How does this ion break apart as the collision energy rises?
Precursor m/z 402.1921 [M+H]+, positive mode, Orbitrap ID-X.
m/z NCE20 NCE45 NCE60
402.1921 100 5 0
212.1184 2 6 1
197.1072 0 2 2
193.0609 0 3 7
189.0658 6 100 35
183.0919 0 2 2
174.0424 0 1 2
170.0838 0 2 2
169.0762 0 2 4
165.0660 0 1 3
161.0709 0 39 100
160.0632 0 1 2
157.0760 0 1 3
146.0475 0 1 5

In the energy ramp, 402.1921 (C23H24N5O2+) starts as the base peak and 161.0709 (C9H9N2O+) ends as it.
1. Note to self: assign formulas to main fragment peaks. 189.0658 C10H9N2O2+, 161.0709 C9H9N2O+
2. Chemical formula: C23H23N5O2
3. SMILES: Cn1c(=O)c2ccc(C(=O)N3CCC(c4ccc5cccnc5n4)CC3)cc2n1C
4. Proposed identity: 1,2-dimethyl-6-[4-(1,8-naphthyridin-2-yl)piperidine-1-carbonyl]-2,3-dihydro-1H-indazol-3-one
